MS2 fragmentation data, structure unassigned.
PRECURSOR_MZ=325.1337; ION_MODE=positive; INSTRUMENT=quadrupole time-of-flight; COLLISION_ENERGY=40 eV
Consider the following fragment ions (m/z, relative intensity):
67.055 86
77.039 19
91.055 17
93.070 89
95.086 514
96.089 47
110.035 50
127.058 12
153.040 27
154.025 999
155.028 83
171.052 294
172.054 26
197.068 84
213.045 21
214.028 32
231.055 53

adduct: [M+H]+
formula: C14H20N4O3S
smiles: Cc1[nH]nc(C(=O)N2CCSC3(CCCCC3)C2)c1[N+](=O)[O-]
name: 4-(5-methyl-4-nitro-1H-pyrazole-3-carbonyl)-1-thia-4-azaspiro[5.5]undecane
